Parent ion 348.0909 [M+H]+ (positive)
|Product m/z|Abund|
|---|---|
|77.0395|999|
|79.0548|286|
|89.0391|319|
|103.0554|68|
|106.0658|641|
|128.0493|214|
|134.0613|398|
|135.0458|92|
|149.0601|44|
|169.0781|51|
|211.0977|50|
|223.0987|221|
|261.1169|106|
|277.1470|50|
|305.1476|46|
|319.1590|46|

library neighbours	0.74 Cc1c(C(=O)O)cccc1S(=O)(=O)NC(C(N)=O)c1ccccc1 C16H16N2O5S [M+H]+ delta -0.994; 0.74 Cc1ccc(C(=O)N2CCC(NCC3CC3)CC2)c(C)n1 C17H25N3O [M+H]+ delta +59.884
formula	C17H17NO5S
smiles	C1CCc2cc(S(=O)(=O)NCc3cccc(C(=O)O)c3)ccc2O1
instrument	Bruker timsTOF Pro 2
collision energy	60 eV
ccs	189.7
